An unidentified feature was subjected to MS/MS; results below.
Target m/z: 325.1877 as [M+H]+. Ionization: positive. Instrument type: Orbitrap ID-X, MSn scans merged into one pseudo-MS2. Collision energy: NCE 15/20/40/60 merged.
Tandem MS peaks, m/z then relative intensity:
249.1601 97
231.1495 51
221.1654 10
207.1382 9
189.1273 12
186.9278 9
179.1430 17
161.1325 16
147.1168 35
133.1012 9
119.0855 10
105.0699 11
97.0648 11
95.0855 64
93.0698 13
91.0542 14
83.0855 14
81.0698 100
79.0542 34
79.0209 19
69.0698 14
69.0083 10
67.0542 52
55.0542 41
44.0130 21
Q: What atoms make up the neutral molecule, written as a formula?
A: C15H24N4O4
Q: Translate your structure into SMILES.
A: NC(=O)c1noc(C(CCCC2CCCCC2)CC(=O)NO)n1
